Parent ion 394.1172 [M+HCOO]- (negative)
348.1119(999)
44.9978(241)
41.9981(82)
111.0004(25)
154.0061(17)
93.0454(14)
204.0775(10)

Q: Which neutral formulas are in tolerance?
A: C17H20ClN3O3 (-0.9 ppm), C8H22ClFN7O3P (-1.2 ppm), C12H21Cl2N7O (+1.5 ppm), C11H23F3N3O2PS (-3.1 ppm); 37 CHNOPSFCl formulas within 5 ppm
Q: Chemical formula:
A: C17H20ClN3O3
Q: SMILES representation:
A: COCCn1cc(C2OCCC2NC(=O)c2ccc(Cl)cc2)cn1
Q: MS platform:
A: Orbitrap ID-X
Q: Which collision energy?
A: merged NCE 15/20/60
